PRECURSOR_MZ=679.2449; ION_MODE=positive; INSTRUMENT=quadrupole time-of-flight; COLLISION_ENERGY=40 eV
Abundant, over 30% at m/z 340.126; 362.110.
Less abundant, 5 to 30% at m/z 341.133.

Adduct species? [2M+H]+. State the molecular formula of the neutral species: C16H16F3N3O2. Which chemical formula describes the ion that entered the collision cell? C32H33F6N6O4+. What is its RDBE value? 9.
